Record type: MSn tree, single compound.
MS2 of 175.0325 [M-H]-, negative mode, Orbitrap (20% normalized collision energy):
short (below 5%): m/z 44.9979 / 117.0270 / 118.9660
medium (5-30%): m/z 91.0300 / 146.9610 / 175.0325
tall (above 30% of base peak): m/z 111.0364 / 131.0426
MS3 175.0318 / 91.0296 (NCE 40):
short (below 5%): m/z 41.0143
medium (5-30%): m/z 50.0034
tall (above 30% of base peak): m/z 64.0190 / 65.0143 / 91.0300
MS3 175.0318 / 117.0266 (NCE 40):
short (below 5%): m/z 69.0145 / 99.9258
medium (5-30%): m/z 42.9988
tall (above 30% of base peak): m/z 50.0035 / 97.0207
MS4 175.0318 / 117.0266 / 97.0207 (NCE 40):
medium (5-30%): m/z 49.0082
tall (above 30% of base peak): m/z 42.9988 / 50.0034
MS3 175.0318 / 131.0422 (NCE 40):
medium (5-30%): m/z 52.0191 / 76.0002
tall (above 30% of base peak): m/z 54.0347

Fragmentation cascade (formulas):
C6H5F2N2O2-, minus CH2F2O2 gives C5H3N2-
C6H5F2N2O2-, minus C2H2O2 gives C4H3F2N2-, minus FH gives C4H2FN2-
C6H5F2N2O2-, minus CO2 gives C5H5F2N2-
formula	C6H6F2N2O2
smiles	O=C(O)Cn1ccc(C(F)F)n1
